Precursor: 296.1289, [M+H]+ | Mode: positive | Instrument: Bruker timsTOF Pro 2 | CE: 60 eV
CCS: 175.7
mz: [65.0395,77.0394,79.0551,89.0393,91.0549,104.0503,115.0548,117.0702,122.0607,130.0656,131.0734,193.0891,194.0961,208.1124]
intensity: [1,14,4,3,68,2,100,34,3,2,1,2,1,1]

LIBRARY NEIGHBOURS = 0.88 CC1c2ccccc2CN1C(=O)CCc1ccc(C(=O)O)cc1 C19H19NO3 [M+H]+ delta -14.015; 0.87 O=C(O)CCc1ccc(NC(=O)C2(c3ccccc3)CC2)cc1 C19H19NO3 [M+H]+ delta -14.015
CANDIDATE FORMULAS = C12H23Cl2N3O (-0.7 ppm), C9H19FN5O3P (+2.3 ppm), C18H17NO3 (+2.6 ppm), C10H18F5NO3 (+3.2 ppm), C12H18N5O2P (+6.1 ppm); 28 CHNOPSFCl formulas within 10 ppm
FORMULA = C18H17NO3
GROUPS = carboxylic acid, amide, benzene ring
SMILES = N(C(=O)C1(c2ccccc2)CC1)c1ccc(C(=O)O)c(C)c1
